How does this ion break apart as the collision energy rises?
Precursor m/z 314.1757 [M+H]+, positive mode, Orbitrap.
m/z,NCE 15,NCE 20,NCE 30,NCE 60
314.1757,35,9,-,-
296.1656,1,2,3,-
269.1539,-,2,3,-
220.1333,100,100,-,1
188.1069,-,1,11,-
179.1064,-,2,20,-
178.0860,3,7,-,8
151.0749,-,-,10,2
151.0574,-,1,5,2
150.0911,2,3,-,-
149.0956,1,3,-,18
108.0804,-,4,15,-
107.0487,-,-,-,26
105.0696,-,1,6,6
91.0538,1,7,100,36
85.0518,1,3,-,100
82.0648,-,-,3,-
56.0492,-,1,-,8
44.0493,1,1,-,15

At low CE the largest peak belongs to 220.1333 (C13H18NO2+); by high CE, 85.0518 (C4H7NO+) is largest.
1. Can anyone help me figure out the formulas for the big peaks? 220.1333 C13H18NO2+, 188.1069 C12H14NO+, 179.1064 C11H15O2+, 149.0956 C10H13O+, 108.0804 C7H10N+, 107.0487 C7H7O+, 91.0538 C7H7+, 85.0518 C4H7NO+
2. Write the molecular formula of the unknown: C19H23NO3
3. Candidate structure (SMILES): C(Oc1ccc(C(C)C)cc1)C(=O)NCCOc1ccccc1
